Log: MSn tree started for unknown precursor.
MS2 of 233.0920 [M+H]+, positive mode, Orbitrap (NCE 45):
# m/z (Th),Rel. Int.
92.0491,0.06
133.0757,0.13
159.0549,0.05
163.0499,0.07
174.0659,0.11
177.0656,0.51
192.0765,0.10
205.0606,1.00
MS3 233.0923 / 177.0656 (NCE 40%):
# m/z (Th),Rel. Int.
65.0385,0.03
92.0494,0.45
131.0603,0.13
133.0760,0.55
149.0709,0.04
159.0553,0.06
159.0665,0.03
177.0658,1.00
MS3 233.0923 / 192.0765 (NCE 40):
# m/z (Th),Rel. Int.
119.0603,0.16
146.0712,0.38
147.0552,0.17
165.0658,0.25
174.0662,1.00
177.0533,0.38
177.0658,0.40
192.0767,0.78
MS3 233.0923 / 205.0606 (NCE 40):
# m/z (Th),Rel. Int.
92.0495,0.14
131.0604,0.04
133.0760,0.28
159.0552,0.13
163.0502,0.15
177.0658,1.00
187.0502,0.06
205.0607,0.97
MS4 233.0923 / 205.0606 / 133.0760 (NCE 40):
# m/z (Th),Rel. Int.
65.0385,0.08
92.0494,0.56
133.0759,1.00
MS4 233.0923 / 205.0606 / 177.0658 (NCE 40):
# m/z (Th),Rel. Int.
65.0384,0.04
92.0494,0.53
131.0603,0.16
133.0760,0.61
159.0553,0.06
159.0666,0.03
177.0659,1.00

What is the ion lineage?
C12H13N2O3+, minus C3H4O gives C9H9N2O2+
C12H13N2O3+, minus C2H4 gives C10H9N2O3+, minus C2O3 gives C8H9N2+
C12H13N2O3+, minus C2H4 gives C10H9N2O3+, minus CO gives C9H9N2O2+
Neutral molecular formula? C12H12N2O3. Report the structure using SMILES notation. CCn1c(=O)c(C)nc2cc(C(=O)O)ccc21.
